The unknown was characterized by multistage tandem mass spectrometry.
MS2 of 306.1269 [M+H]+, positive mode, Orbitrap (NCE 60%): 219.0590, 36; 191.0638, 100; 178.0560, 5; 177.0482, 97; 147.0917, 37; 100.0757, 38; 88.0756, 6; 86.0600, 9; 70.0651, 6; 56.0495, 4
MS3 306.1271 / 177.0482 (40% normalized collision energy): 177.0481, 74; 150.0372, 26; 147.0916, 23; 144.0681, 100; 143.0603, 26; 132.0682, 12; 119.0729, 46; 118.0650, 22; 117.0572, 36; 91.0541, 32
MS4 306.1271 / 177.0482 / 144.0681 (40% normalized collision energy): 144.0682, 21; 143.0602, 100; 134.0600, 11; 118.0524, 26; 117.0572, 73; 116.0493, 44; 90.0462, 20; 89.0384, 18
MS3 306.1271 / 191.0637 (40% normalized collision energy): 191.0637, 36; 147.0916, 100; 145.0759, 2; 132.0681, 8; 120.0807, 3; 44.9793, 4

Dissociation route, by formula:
C15H20N3O2S+, minus C6H11NO2 gives C9H9N2S+, minus HS gives C9H8N2+
C15H20N3O2S+, minus C5H9NO2 gives C10H11N2S+
FORMULA: C15H19N3O2S
SMILES: Cc1ccc2[nH]c(SCC(=O)N3CCOCC3)nc2c1C
NAME: 2-(4,5-Dimethyl-1H-benzoimidazol-2-ylsulfanyl)-1-morpholin-4-yl-ethanone
